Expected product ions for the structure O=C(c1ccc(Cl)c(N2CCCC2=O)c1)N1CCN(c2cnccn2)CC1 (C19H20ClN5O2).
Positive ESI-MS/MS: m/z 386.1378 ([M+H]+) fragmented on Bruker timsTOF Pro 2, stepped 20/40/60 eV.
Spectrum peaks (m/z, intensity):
158.061 (466, C10H8NO+), 159.032 (37), 186.056 (200, C11H8NO2+), 194.001 (25, C9H5ClNO2+), 194.038 (23, C10H9ClNO+), 222.033 (999, C11H9ClNO2+), 386.138 (644, C19H21ClN5O2+)
CCS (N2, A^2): 181.4
